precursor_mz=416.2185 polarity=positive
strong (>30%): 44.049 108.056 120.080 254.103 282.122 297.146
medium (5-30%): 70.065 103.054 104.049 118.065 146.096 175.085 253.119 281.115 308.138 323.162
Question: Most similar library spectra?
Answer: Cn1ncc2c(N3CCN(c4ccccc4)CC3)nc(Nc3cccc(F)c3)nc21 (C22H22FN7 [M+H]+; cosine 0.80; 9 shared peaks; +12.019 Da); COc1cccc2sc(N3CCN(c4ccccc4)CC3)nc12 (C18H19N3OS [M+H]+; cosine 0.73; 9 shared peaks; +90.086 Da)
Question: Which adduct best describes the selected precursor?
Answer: [M+H]+
Question: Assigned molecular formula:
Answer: C23H25N7O
Question: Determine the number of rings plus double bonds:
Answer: 15
Question: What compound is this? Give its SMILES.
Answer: COc1ccc(Nc2nc(N3CCN(c4ccccc4)CC3)c3cnn(C)c3n2)cc1
Question: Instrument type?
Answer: Orbitrap ID-X
Question: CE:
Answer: NCE 60
